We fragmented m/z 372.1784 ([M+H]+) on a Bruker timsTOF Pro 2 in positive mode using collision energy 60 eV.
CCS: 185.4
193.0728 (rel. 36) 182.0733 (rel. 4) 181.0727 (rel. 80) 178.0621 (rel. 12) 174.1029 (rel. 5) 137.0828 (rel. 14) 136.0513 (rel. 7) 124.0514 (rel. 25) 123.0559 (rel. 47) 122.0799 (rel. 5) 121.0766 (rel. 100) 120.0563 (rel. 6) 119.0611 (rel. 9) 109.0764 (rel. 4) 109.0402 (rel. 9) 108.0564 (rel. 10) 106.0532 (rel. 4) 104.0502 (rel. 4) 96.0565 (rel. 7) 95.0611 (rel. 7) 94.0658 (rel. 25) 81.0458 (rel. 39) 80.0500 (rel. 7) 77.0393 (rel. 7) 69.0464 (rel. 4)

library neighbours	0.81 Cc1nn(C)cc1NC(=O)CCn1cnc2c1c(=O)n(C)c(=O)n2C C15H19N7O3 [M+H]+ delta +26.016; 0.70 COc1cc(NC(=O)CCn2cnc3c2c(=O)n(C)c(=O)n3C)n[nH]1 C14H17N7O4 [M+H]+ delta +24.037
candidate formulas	C16H29Cl2F2N3 (+1.2 ppm), C17H21N7O3 (+1.4 ppm), C15H34NO3PS2 (-1.7 ppm); 62 CHNOPSFCl formulas within 10 ppm
formula	C17H21N7O3
smiles	Cn1c(=O)c2c(ncn2CCC(=O)N2CCCC2c2ccn[nH]2)n(C)c1=O
